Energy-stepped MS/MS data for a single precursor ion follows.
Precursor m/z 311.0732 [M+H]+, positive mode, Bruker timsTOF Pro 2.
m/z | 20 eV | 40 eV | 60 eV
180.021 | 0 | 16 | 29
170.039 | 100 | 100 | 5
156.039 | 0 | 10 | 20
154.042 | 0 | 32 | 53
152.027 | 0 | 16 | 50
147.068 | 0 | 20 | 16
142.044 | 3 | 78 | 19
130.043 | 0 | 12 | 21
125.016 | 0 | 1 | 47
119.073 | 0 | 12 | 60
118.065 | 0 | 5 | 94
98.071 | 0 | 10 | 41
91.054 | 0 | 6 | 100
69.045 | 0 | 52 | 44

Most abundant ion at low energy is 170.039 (C6H8N3OS+); at high energy it is 91.054 (C7H7+).
{"formula": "C13H15ClN4OS", "smiles": "S(CC(=O)Nc1ccc(C)cc1Cl)c1nnc(C)n1C"}
